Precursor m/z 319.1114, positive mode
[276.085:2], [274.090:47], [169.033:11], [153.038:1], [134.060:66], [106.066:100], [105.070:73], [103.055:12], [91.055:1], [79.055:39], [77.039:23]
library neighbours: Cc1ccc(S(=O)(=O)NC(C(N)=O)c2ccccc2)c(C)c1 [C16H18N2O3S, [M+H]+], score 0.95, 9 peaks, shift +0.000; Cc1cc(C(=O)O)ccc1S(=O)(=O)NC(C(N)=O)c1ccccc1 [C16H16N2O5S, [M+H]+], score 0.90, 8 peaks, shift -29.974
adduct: [M+H]+
candidate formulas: C16H15F5O (-0.6 ppm), C11H21F2O6P (-0.8 ppm), C16H18N2O3S (+1.0 ppm), C8H23ClN6OS2 (-6.9 ppm), C13H22N2O3S2 (-9.6 ppm); 64 CHNOPSFCl formulas within 10 ppm
formula: C16H18N2O3S
fragments: 274.090 C15H16NO2S+, 169.033 C8H9O2S+, 134.060 C8H8NO+, 106.066 C7H8N+, 105.070 C8H9+, 103.055 C8H7+, 79.055 C6H7+, 77.039 C6H5+
neutral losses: CH3NO (formamide (or NH3 + CO)) to 274.090
diagnostic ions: 77.039 = phenyl
smiles: Cc1ccc(C)c(S(=O)(=O)NC(C(N)=O)c2ccccc2)c1
instrument: Bruker timsTOF Pro 2
collision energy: stepped 20/40/60 eV
ccs: 170.8
